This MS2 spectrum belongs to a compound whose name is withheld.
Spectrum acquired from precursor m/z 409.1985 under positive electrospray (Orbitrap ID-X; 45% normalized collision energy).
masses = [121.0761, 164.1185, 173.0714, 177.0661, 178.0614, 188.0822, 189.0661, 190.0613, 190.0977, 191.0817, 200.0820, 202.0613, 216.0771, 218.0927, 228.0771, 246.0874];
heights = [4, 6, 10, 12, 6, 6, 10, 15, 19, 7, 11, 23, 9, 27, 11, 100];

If [M+H]+ is correct, the neutral compound is 409.1985 - 1.0073 = 408.1912 Da.
How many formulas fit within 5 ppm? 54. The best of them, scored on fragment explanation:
C21H24N6O3 +0.6 ppm, 100%
C18H25FN6O4 -2.2 ppm, 100%
C16H25ClN10O +2.7 ppm, 100%
Coverage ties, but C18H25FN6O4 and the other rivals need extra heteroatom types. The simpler C21H24N6O3 is right (+0.6 ppm; RDBE 13).
Major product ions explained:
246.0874 C12H12N3O3+, loss of C9H13N3
228.0771 C12H10N3O2+, loss of C9H15N3O
218.0927 C11H12N3O2+, loss of C10H13N3O
202.0613 C10H8N3O2+, loss of C11H17N3O
200.0820 C11H10N3O+, loss of C10H15N3O2
190.0977 C10H12N3O+, loss of C11H13N3O2
190.0613 C9H8N3O2+, loss of C12H17N3O
Compound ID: 4-{6-METHYL-5-[4-(PYRIDIN-2-YL)PIPERAZINE-1-CARBONYL]FURO[2,3-D]PYRIMIDIN-4-YL}MORPHOLINE; molecular formula C21H24N6O3; SMILES Cc1oc2ncnc(N3CCOCC3)c2c1C(=O)N1CCN(c2ccccn2)CC1
